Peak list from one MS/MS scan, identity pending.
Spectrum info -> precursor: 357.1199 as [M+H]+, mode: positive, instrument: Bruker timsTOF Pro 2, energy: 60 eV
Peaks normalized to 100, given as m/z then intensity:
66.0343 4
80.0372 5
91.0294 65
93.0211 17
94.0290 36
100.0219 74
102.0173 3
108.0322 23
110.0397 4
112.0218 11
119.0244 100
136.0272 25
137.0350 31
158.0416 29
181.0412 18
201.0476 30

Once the [M+H]+ adduct is accounted for, M = 357.1199 - 1.0073 = 356.1126 Da.
102 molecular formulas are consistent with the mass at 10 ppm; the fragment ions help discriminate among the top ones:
C17H22ClFN2OS +0.2 ppm, 88%
C10H16N10O3S -0.4 ppm, 100%
C16H22FN2O2PS +0.7 ppm, 99%
C15H18F2N4O2S +2.2 ppm, 100%
C12H17ClF4N6 -3.7 ppm, 84%
While C15H18F2N4O2S and C10H16N10O3S explain an equal share of the peaks, the assignment goes to C15H18F2N4O2S (+2.2 ppm, RDBE 8).
Annotated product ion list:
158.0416 C7H6F2NO+, loss of C8H13N3OS
137.0350 C6H5N2O2+, loss of C9H14F2N2S
136.0272 C6H4N2O2+, loss of C9H15F2N2S
119.0244 C6H3N2O+, loss of C9H16F2N2OS
100.0219 C4H6NS+, loss of C11H13F2N3O2
94.0290 C5H4NO+, loss of C10H15F2N3OS
91.0294 C5H3N2+, loss of C10H16F2N2O2S
Q: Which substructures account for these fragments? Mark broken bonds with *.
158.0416 *c1cccc(OCC(F)F)n1
137.0350 *Oc1cccc(NC(*)=O)n1
136.0272 *Oc1cccc(NC(*)=O)n1
119.0244 *C(=O)Nc1cccc(*)n1
The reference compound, CCN(CCc1nccs1)C(=O)Nc1cccc(OCC(F)F)n1, has the formula C15H18F2N4O2S.
